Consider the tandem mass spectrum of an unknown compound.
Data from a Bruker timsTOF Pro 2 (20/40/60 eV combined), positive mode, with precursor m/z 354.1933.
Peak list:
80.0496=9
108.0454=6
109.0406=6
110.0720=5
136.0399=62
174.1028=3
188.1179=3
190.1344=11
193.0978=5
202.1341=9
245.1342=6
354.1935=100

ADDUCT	[M+H]+
FORMULA	C19H23N5O2
GROUPS	amide, pyrrolidine
SMILES	O=C(c1coc(C2CC2)n1)N1CC(c2nc(C3CC3)n[nH]2)C(C2CC2)C1
